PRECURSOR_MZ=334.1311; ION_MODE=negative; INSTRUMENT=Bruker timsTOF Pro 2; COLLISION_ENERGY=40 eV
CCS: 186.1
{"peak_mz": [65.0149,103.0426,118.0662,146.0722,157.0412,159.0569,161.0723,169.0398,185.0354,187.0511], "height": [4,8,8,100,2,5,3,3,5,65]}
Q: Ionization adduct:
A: [M-H]-
Q: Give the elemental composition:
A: C18H17N5O2
Q: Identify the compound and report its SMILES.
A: Cc1nc2ccnn2c(C)c1C(=O)Nc1ccc2c(c1)CCC(=O)N2
Q: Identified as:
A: 5,7-dimethyl-N-(2-oxo-1,2,3,4-tetrahydroquinolin-6-yl)pyrazolo[1,5-a]pyrimidine-6-carboxamide
